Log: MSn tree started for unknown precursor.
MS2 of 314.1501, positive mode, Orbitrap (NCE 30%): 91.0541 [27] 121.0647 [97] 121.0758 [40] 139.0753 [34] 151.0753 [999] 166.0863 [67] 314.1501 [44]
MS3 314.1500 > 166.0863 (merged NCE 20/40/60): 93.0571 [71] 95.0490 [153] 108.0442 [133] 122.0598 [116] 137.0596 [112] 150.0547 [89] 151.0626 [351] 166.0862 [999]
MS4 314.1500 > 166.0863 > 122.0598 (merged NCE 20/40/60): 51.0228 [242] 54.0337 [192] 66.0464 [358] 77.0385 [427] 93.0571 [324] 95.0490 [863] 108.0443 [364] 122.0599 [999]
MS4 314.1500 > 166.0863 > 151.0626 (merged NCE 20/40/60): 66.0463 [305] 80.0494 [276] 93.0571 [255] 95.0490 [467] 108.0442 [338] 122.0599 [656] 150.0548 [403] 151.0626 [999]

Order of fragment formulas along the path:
C17H20N3O3+ -(C8H8N2O)-> C9H12NO2+ -(C2H4O)-> C7H8NO+
C17H20N3O3+ -(C8H8N2O)-> C9H12NO2+ -(CH3)-> C8H9NO2+
Adduct: [M+H]+
Formula: C17H19N3O3
Smiles: COc1ccc(CNC(=O)c2cc(C3CC3)ncn2)c(OC)c1
